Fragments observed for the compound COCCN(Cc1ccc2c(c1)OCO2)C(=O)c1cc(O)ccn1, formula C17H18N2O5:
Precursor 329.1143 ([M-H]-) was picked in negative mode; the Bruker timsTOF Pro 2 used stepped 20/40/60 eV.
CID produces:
93.0223 5 C5H3NO-; 94.0303 61 C5H4NO-; 148.0400 5 C8H6NO2-; 225.0432 3; 271.0721 3 C14H11N2O4-; 279.0774 3 C16H11N2O3-; 297.0885 51 C16H13N2O4-; 329.1148 100 C17H17N2O5-
Ion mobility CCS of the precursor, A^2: 183.7
